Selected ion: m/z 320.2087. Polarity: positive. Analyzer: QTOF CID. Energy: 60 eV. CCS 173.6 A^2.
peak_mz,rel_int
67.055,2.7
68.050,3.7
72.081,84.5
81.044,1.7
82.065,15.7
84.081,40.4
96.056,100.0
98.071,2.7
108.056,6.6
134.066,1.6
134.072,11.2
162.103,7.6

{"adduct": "[M+H]+", "neutral_mass": "319.2008", "fragments": "96.056 C4H6N3+, 84.081 C5H10N+, 72.081 C4H10N+", "formula": "C16H25N5O2", "rdbe": "7", "groups": "amide, aniline nitrogen, piperidine", "smiles": "C(C)CC(NC(C)=O)C(=O)N1CCC(Nc2cccnn2)CC1"}
